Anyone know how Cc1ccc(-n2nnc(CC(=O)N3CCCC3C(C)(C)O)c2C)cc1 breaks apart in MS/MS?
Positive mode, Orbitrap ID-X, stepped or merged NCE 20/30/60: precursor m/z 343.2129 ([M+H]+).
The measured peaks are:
mass/charge    height
=============================
55.0540        6
67.0539        20
84.0805        10
91.0539        4
93.0696        5
95.0853        18
97.0883        6
110.0962       15
112.1119       100
132.0806       4
138.0914       43
143.0727       14
157.0883       6
158.0963       64
186.0916       21
200.1073       7
231.1246       9
297.1975       6
325.2037       59
343.2133       5
